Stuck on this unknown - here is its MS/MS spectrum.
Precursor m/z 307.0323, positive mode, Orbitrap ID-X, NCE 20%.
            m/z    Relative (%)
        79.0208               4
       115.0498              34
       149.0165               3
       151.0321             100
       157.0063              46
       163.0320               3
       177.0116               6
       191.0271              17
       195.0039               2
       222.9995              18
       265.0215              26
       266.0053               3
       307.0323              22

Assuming [M+H]+, what neutral mass results? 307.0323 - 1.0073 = 306.0250 Da.
At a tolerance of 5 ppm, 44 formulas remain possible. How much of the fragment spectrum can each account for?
C12H10N4O2S2 +1.7 ppm, 100%
C9H11FN4O3S2 -2.1 ppm, 100%
C11H12ClFN2O3S +3.0 ppm, 100%
C10H15N2O3PS2 -3.7 ppm, 100%
Result: C12H10N4O2S2 (+1.7 ppm, RDBE 10). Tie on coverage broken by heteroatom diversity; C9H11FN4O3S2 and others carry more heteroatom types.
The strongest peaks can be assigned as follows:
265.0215 C10H9N4OS2+, loss of C2H2O
222.9995 C9H7N2OS2+, loss of C3H4N2O
191.0271 C9H7N2OS+, loss of C3H4N2OS
157.0063 C5H5N2O2S+, loss of C7H6N2S
151.0321 C7H7N2S+, loss of C5H4N2O2S
Substructures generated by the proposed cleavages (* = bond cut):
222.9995 *SCC(=O)Nc1nc2ccccc2s1
191.0271 *CC(=O)Nc1nc2ccccc2s1
157.0063 *C(=O)CSc1nnc(C)o1
151.0321 *Nc1nc2ccccc2s1
Final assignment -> N-(1,3-benzothiazol-2-yl)-2-[(5-methyl-1,3,4-oxadiazol-2-yl)sulfanyl]acetamide, C12H10N4O2S2, Cc1nnc(SCC(=O)Nc2nc3ccccc3s2)o1
